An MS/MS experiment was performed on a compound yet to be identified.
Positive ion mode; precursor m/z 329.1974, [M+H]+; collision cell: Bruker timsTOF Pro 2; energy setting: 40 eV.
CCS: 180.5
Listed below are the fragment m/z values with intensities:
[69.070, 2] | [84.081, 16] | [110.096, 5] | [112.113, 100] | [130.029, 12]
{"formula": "C18H24N4O2", "smiles": "CCN1CCC(N(C)C(=O)CNC(=O)c2ccc(C#N)cc2)CC1"}
